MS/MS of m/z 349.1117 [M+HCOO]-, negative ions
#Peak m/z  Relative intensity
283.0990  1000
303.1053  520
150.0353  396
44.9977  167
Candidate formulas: C15H14F2N4O (-0.2 ppm), C17H20O3S (+0.6 ppm), C10H12N10O2 (-3.2 ppm); 24 CHNOPSFCl formulas within 5 ppm
Give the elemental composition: C15H14F2N4O
Major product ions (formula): 303.1053 C15H13F2N4O-; 283.0990 C15H12FN4O-
Putative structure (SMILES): O=C(Cc1ccc(F)cc1F)NC1CN(c2cnccn2)C1
Which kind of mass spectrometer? Orbitrap ID-X
Which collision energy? NCE 15%
